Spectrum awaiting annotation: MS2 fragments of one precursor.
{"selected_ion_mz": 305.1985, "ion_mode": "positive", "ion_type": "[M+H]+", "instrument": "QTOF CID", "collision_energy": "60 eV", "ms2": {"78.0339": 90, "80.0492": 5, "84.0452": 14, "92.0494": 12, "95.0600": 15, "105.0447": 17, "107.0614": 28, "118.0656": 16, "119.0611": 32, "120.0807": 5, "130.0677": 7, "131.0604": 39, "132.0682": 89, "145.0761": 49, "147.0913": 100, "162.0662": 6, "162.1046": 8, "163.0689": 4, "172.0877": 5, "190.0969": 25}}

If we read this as [M+H]+, the neutral should be 305.1985 - 1.0073 = 304.1912 Da.
Mass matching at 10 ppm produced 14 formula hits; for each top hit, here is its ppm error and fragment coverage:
C9H24N10S +2.0 ppm, 30%
C16H24N4O2 +4.3 ppm, 98%
C11H22F2N8 -7.6 ppm, 43%
C21H24N2 -9.0 ppm, 88%
C9H21FN10O +9.3 ppm, 59%
Alternative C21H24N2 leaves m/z 190.0969 unexplained; C16H24N4O2 annotates it as C10H12N3O+.
Most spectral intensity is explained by C16H24N4O2; it sits at +4.3 ppm with RDBE 7.
Product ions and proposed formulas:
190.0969 C10H12N3O+, loss of C6H13NO
147.0913 C9H11N2+, loss of C7H14N2O2
145.0761 C9H9N2+, loss of C7H16N2O2
132.0682 C8H8N2+, loss of C8H17N2O2
131.0604 C8H7N2+, loss of C8H18N2O2
119.0611 C7H7N2+, loss of C9H18N2O2
107.0614 C6H7N2+, loss of C10H18N2O2
105.0447 C6H5N2+, loss of C10H20N2O2
78.0339 C5H4N+, loss of C11H21N3O2
Top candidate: 2,5-dimethyl-N-[1-(pyridin-2-yl)pyrrolidin-3-yl]morpholine-4-carboxamide, C16H24N4O2, SMILES CC1CN(C(=O)NC2CCN(c3ccccn3)C2)C(C)CO1
